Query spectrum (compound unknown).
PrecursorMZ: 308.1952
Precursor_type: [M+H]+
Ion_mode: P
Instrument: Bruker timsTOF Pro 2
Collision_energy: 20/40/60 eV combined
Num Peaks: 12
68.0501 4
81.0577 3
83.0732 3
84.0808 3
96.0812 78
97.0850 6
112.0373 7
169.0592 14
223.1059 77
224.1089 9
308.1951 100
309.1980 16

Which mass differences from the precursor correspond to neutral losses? C5H11N (piperidine) to 223.1059. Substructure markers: 84.0808 = tetrahydropyridinium (piperidine type). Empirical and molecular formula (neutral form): C14H24F3N3O. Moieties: amide, tertiary amine, piperidine, pyrrolidine, trifluoromethyl. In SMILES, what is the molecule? O=C(CN1CCCC1CN1CCCCC1)NCC(F)(F)F. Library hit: 2-{2-[(piperidin-1-yl)methyl]pyrrolidin-1-yl}-N-(2,2,2-trifluoroethyl)acetamide.
